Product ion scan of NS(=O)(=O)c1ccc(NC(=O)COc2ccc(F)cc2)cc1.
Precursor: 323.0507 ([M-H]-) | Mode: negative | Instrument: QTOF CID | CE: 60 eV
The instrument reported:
77.965 12 NO2S-
91.018 18 C6H3O-
111.025 100
117.045 7
131.037 6
132.045 13 C8H6NO-
184.056 4
185.064 4
186.072 3
